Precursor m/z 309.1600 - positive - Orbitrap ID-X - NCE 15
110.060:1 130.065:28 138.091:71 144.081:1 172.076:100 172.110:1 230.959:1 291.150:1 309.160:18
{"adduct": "[M+H]+", "formula": "C19H20N2O2", "precursor_ion": "C19H21N2O2+", "smiles": "CCOc1ccccc1NC(=O)CCc1cccc2[nH]ccc12", "name": "N-(2-ETHOXYPHENYL)-3-(1H-INDOL-4-YL)PROPANAMIDE"}
